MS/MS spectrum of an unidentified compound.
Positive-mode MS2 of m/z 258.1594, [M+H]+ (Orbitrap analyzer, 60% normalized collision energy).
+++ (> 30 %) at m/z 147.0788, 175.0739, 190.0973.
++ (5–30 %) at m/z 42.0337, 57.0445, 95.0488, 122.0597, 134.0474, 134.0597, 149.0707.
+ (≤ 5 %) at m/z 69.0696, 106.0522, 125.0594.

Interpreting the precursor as [M+H]+ gives M = 258.1594 - 1.0073, i.e. 257.1521 Da.
Mass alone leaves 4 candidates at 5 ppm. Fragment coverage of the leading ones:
C15H19N3O -2.7 ppm, 99%
C8H16FN9 +3.3 ppm, 35%
C7H21ClFN7 -3.8 ppm, 10%
Anyone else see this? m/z 175.0739 fits C9H9N3O+ from C15H19N3O but nothing from C8H16FN9.
Note: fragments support C15H19N3O best. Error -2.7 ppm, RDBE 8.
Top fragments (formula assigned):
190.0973 C10H12N3O+, loss of C5H8
175.0739 C9H9N3O+, loss of C6H11
147.0788 C8H9N3+, loss of C7H11O
106.0522 C6H6N2+, loss of C9H14NO
95.0488 C6H7O+, loss of C9H13N3
Match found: C15H19N3O / COc1ccc(-c2nc(C)nn2C2CCCC2)cc1
